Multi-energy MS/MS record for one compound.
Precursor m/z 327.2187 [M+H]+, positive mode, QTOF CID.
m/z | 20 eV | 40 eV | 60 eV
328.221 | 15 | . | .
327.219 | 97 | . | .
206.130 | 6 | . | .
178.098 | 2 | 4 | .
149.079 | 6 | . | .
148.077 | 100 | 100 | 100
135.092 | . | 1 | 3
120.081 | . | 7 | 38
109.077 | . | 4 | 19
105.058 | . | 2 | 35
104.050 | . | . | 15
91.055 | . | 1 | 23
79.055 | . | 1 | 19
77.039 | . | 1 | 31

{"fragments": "148.077 C9H10NO+, 120.081 C8H10N+, 109.077 C6H9N2+, 105.058 C7H7N+, 104.050 C7H6N+, 91.055 C7H7+, 79.055 C6H7+, 77.039 C6H5+", "formula": "C19H26N4O", "smiles": "CCn1cc(C2CCN(C(=O)c3ccc(N(C)C)cc3)CC2)cn1"}
